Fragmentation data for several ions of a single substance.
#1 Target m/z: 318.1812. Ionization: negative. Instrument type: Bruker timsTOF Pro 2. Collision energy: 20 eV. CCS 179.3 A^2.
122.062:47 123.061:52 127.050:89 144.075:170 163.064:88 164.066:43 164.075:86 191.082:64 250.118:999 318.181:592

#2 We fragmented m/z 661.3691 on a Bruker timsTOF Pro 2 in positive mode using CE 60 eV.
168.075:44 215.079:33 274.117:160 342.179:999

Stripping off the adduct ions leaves 319.1885 from 318.1812 as [M-H]-; 319.1899 from 661.3691 as [2M+Na]+.
Question: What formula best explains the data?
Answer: C17H25N3O3
Question: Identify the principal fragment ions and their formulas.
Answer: from the [M-H]- precursor, 250.118 C12H16N3O3-, 191.082 C10H11N2O2-, 163.064 C9H9NO2-, 144.075 C5H10N3O2-, 127.050 C5H7N2O2-
Question: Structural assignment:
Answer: CN(CC(N)=O)CC(=O)NCc1ccccc1OC1CCCC1
